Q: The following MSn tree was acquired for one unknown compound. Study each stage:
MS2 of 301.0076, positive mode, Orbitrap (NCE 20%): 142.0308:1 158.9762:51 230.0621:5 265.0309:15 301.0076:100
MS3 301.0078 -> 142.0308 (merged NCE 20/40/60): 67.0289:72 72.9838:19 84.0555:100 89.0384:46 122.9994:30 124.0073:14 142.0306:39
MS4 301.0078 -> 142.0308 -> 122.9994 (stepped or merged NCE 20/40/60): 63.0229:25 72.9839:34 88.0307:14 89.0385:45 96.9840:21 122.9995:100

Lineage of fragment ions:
C11H11Cl2N4S+ -(C7H5Cl2)-> C4H6N4S+
Note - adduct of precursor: [M+H]+. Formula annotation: C11H10Cl2N4S. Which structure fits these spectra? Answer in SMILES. Nc1cc(N)nc(SCc2ccc(Cl)c(Cl)c2)n1.
